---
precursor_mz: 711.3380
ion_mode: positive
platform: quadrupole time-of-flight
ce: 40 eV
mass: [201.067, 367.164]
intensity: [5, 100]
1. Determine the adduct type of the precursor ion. [2M+Na]+
2. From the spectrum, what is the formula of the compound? C19H24N2O4
3. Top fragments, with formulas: 367.164 C19H24N2NaO4+
4. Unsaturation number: 9
5. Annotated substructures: amide; alcohol; methoxy; benzene ring
6. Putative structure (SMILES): COc1ccccc1CC(C)CC(=O)N1CC(c2cc(CO)on2)C1
